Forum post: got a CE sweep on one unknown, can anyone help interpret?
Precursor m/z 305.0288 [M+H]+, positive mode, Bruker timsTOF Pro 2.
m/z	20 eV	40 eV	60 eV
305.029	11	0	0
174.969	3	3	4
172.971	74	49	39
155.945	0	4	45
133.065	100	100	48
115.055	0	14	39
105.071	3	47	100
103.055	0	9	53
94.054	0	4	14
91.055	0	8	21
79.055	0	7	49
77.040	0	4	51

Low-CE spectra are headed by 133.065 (C9H9O+); high-CE spectra are headed by 105.071 (C8H9+).
What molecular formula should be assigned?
C14H13BrN2O
Write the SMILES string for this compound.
OC1Cc2ccccc2C1Nc1ccc(Br)cn1
Identify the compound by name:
(1R,2S)-1-[(5-bromopyridin-2-yl)amino]-2,3-dihydro-1H-inden-2-ol
